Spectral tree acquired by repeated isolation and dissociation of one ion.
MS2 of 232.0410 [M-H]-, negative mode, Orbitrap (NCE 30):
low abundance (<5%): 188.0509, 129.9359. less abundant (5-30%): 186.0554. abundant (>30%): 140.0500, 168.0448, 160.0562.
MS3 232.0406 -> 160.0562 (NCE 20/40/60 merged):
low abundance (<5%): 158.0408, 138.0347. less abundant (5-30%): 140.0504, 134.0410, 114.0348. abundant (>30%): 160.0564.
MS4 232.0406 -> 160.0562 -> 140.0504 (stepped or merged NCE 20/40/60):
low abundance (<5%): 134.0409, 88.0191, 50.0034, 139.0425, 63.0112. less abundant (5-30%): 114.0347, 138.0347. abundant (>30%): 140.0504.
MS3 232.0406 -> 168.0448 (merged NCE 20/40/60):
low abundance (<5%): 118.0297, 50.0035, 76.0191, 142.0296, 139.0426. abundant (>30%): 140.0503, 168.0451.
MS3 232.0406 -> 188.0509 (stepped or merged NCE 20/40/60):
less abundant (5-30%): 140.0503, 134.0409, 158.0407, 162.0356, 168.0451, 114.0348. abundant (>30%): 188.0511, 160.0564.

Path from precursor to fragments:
C12H7FNO3- -(C2O3)-> C10H7FN- -(FH)-> C10H6N-
C12H7FNO3- -(CHFO2)-> C11H6NO-
C12H7FNO3- -(CO2)-> C11H7FNO-
Which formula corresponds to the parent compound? C12H8FNO3
Resolved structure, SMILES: O=C(O)c1ccc(=O)n(-c2ccccc2F)c1
Which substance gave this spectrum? 1-(2-fluorophenyl)-6-oxo-1,6-dihydropyridine-3-carboxylic acid
